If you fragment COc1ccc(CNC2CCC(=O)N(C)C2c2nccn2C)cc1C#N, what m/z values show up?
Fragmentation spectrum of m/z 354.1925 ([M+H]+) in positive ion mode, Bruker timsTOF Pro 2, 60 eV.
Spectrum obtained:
major (>30%):
91.0543, 146.0607
moderate (5-30%):
83.0603, 95.0606, 119.0495, 77.0384, 118.0660, 117.0571
